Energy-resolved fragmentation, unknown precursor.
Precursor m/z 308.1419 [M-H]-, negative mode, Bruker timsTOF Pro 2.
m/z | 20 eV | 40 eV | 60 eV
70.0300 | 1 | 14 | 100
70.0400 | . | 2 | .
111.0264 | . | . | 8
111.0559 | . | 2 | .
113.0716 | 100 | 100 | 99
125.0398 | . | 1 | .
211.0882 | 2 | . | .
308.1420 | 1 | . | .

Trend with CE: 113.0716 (C5H9N2O-) dominant early, 70.0300 (C3H4NO-) dominant late.
fragments: 113.0716 C5H9N2O-; 70.0300 C3H4NO-
formula: C15H20FN3O3
smiles: COc1ccc(C(C)NC(=O)N2CCC(C(N)=O)C2)cc1F
